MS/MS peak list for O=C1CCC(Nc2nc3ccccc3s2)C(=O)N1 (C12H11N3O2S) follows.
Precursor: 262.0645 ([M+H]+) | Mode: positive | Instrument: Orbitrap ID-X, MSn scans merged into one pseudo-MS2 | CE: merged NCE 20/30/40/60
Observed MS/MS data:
> 30 %: 109.0106 151.0323 [C7H7N2S+] 189.0480 [C10H9N2S+] 217.0430 [C11H9N2OS+] 262.0641 [C12H12N3O2S+]. 5–30 %: 65.0385 80.0494 124.0214 149.0293 150.0245 [C7H6N2S+] 162.0371 [C9H8NS+] 245.0377 [C12H9N2O2S+].
